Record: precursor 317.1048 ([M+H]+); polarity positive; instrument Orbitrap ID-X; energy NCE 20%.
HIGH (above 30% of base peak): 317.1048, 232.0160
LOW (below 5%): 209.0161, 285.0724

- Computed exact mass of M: 316.0979
- Write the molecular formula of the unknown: C17H17ClN2O2
- What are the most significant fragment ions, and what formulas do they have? 232.0160 C12H7ClNO2+
- Elucidated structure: O=C(c1cccnc1Oc1ccccc1Cl)N1CCCCC1
